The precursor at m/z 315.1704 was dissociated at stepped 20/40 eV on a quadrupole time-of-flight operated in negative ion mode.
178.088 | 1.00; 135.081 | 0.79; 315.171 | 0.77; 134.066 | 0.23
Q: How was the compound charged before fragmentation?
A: [M-H]-
Q: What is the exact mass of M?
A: 316.1787
Q: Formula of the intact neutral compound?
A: C18H24N2O3
Q: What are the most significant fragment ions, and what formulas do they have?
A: 178.088 C10H12NO2-, 135.081 C9H11O-
Q: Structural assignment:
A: Cc1ccc(OCC(=O)NC(C)(C)c2c(C)noc2C)cc1C
